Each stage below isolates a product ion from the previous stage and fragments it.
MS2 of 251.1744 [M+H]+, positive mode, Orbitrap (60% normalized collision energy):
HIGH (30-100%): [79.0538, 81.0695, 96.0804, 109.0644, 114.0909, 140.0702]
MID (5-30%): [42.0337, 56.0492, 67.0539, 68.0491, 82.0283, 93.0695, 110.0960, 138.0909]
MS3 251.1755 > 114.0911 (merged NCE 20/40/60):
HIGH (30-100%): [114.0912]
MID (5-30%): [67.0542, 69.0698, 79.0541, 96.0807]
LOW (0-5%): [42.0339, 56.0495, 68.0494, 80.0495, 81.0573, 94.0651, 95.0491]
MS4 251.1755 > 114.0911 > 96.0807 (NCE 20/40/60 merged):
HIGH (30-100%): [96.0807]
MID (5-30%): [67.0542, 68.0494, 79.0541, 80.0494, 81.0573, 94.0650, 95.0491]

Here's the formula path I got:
C14H23N2O2+ -(C8H11NO)-> C6H12NO+ -(H2O)-> C6H10N+
FORMULA	C14H22N2O2
SMILES	O=C(C1CC12CCNCC2)N1CC2CCC(C1)O2
